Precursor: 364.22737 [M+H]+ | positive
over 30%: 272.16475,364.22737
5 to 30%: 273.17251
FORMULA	C24H29NO2
PRECURSOR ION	C24H30NO2+
GROUPS	ketone; benzene ring
SMILES	CC1(C)CC(=O)C2=C(C1)NC1=C(C(=O)CC(C)(C)C1)C2Cc1ccccc1
NAME	9-Benzyl-3,3,6,6-tetramethyl-3,4,6,7,9,10-hexahydro-1,8(2H,5H)-acridinedione
INSTRUMENT	Orbitrap ID-X
COLLISION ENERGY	20% (normalized)
